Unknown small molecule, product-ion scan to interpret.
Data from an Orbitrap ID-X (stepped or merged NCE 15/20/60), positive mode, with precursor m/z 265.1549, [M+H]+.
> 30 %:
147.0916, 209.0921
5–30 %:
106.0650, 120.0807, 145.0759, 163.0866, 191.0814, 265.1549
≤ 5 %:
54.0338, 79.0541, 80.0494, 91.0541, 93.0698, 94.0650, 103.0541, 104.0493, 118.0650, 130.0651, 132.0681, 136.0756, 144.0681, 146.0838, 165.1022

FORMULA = C14H20N2O3
SMILES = C1c2ccc(CO)nc2CCN1C(=O)OC(C)(C)C
